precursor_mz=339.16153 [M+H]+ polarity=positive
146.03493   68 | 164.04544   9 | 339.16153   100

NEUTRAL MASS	338.1543
CANDIDATE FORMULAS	C19H19FN4O (-0.1 ppm), C11H21ClF2N8 (-1.0 ppm), C11H23FN6O3S (+1.8 ppm), C21H23ClN2 (-2.1 ppm), C18H23FO5 (+3.8 ppm); 25 CHNOPSFCl formulas within 5 ppm
FORMULA	C19H19FN4O
SMILES	O=C(c1cnn2cccnc12)N1CCC(Cc2cccc(F)c2)CC1
INSTRUMENT	Orbitrap ID-X
COLLISION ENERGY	15% (normalized)
